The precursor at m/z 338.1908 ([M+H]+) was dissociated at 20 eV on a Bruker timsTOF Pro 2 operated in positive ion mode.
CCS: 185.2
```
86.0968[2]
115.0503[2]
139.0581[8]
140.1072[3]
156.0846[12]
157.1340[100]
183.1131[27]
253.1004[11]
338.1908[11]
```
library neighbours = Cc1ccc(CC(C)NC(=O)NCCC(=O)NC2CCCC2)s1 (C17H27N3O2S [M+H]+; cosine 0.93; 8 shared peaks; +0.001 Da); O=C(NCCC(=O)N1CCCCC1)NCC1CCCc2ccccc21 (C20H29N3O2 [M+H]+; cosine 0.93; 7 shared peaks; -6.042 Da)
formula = C17H27N3O2S
precursor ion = C17H28N3O2S+
fragments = 253.1004 C12H17N2O2S+, 183.1131 C9H15N2O2+, 157.1340 C8H17N2O+, 156.0846 C8H14NS+, 139.0581 C8H11S+
smiles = CC(C)(CNC(=O)NCCC(=O)NC1CCCC1)c1cccs1
